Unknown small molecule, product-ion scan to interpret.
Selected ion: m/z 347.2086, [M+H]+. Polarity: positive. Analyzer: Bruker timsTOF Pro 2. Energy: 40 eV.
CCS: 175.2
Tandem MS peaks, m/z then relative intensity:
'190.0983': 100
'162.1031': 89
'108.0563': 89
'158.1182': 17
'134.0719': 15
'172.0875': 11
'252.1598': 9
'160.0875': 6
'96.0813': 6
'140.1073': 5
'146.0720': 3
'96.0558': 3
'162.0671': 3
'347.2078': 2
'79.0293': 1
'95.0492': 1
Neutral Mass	346.2005
Precursor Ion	C18H27N4O3+
Fragments	190.0983 C10H12N3O+, 162.1031 C9H12N3+, 108.0563 C5H6N3+
Formula	C18H26N4O3
Rdbe	8
Groups	carboxylic acid; amide; aniline nitrogen; piperidine
Smiles	n1ccncc1N1CCC(C(=O)N2CCCC(CCC(=O)O)C2)CC1
Name	3-{1-[1-(pyrazin-2-yl)piperidine-4-carbonyl]piperidin-3-yl}propanoic acid
